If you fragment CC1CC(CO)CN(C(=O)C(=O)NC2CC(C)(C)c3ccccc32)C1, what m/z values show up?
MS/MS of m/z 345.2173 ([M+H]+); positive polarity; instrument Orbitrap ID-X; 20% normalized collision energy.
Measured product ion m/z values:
201.1234	42
156.1018	14
145.1011	100
